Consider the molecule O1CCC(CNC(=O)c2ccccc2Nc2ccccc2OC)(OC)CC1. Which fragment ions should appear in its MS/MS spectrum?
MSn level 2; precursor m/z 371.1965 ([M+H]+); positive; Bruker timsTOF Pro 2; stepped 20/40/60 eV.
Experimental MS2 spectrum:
strong (>30%): 211.064 226.087
medium (5-30%): 154.066 183.069 339.170
weak (<5%): 155.073 371.198
